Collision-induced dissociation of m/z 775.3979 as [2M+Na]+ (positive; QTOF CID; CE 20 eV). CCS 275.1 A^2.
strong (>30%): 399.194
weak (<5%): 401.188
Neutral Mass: 376.2045
Formula: C18H28N6OS
Fragments: 399.194 C18H28N6NaOS+
